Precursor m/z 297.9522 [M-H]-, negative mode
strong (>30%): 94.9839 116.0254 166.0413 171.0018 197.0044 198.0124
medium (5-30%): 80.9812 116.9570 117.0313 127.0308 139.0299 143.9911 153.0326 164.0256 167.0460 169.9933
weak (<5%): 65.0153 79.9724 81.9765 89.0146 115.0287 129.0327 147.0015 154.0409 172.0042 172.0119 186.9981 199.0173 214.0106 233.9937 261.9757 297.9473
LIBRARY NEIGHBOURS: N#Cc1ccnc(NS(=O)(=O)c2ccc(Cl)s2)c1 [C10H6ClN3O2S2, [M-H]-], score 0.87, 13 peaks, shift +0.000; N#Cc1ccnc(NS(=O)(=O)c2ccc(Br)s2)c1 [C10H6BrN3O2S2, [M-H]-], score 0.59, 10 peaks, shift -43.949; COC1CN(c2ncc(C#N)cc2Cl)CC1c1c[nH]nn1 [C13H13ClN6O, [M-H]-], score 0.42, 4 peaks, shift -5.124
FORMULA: C10H6ClN3O2S2
FRAGMENTS: 261.9757 C10H4N3O2S2-, 116.9570 C4H2ClS-, 116.0254 C6H2N3-, 80.9812 C4HS-
RDBE: 9
SMILES: c1ccc(C#N)c(NS(=O)(=O)c2ccc(Cl)s2)n1
INSTRUMENT: Bruker timsTOF Pro 2
COLLISION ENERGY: 40 eV
CCS: 159.3
